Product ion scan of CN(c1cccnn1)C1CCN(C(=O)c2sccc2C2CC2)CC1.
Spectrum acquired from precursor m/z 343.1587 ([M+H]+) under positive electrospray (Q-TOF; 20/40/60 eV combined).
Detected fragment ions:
abundant (>30%) | 123.0270 [C7H7S+] / 151.0218 [C8H7OS+] / 343.1592 [C18H23N4OS+]
less abundant (5-30%) | 79.0555 [C6H7+] / 219.1247 [C11H15N4O+] / 234.0950 [C13H16NOS+]
low abundance (<5%) | 77.0398 / 110.0720 [C5H8N3+]
CCS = 182.2
